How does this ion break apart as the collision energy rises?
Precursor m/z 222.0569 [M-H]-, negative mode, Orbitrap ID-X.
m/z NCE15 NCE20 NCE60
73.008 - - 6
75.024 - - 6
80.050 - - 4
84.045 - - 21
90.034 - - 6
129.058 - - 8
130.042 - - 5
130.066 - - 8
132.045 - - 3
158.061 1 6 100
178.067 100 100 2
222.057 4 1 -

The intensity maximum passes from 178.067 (C10H9FNO-) at low energy to 158.061 (C10H8NO-) at high energy.
Question: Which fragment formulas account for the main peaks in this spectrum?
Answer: 178.067 C10H9FNO-, 158.061 C10H8NO-, 84.045 C4H6NO-
Question: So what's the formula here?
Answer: C11H10FNO3
Question: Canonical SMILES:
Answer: O=C(O)c1cc(N2CCCC2=O)ccc1F
